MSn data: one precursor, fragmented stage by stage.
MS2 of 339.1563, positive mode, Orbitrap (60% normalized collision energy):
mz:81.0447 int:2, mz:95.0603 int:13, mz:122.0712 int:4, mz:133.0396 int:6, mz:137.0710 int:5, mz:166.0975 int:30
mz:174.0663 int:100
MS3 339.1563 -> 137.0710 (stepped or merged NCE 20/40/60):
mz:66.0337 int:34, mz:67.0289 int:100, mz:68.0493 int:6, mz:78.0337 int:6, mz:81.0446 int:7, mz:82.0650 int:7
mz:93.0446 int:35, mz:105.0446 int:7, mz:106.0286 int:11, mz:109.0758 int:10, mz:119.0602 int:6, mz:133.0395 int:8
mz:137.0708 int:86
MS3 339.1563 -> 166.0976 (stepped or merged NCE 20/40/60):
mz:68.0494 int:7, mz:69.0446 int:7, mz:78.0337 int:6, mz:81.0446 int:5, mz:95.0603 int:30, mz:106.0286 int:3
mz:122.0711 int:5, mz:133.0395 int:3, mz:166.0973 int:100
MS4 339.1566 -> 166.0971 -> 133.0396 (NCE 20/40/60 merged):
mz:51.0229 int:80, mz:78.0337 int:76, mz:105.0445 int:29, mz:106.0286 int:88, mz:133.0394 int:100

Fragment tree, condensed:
C17H19N6O2+ -(C9H7N3O)-> C8H12N3O+ -(CH7N)-> C7H5N2O+
adduct: [M+H]+
formula: C17H18N6O2
name: N-(2-methyl-1H-1,3-benzodiazol-5-yl)-6-(morpholin-4-yl)pyrimidine-4-carboxamide
smiles: Cc1nc2ccc(NC(=O)c3cc(N4CCOCC4)ncn3)cc2[nH]1
